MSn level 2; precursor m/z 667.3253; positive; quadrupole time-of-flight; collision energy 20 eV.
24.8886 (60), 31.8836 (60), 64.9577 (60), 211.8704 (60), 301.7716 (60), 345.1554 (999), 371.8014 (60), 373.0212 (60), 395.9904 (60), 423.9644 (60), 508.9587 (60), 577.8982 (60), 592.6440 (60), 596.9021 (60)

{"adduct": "[2M+Na]+", "formula": "C17H23FN2O3"}
